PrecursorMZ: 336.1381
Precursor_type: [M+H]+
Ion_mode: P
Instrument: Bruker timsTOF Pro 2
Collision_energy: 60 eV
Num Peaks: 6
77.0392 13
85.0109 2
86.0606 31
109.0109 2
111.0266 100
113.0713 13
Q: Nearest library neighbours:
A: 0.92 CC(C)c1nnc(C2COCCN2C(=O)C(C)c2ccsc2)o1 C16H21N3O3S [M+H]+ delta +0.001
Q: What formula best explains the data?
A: C16H21N3O3S
Q: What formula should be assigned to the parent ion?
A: C16H22N3O3S+
Q: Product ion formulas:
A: 113.0713 C5H9N2O+; 111.0266 C6H7S+; 86.0606 C4H8NO+
Q: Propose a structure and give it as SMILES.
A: C1(c2nnc(C(C)C)o2)COCCN1C(=O)C(C)c1cccs1
